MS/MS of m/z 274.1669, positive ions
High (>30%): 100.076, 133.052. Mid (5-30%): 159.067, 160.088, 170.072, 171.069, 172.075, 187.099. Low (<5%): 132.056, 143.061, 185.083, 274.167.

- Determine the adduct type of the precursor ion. [M+H]+
- Uncharged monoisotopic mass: 273.1590
- Formula: C14H19N5O
- Detected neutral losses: C4H9NO (morpholine) to 187.099
- RDBE: 8
- Which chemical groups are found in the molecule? tertiary amine, nitrile, morpholine, pyrrolidine
- Structure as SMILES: N#Cc1nccnc1N1CCC(CN2CCOCC2)C1
- Which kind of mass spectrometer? Bruker timsTOF Pro 2
- CE: 40 eV
- Collision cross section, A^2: 159.0
